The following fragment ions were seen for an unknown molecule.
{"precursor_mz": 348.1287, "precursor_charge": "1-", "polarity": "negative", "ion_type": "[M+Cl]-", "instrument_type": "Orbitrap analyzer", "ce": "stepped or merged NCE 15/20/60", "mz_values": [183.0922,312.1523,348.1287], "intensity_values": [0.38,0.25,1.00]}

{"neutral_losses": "ClH (hydrogen chloride) to 312.1523", "formula": "C18H20FN3O", "smiles": "Cc1cc(NC(=O)NC2CC(C)(F)C2)ccc1-c1ccncc1"}
